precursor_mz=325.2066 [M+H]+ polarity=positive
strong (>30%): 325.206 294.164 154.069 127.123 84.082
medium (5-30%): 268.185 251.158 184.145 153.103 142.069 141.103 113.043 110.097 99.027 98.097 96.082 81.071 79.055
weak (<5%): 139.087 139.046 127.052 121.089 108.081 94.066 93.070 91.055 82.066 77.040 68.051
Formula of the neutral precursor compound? C16H28N4OS
Peak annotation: 294.164 C15H24N3OS+, 268.185 C14H26N3S+, 154.069 C8H12NS+, 127.123 C7H15N2+, 84.082 C5H10N+
Informative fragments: 84.082 = tetrahydropyridinium (piperidine type)
Which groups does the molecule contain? tertiary amine, urea, piperidine, thiazole
SMILES: CNC(=O)NCC1CCCCN1Cc1nc(C(C)(C)C)cs1
Which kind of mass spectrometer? Bruker timsTOF Pro 2
CE: 20/40/60 eV combined
Collision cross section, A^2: 179.4
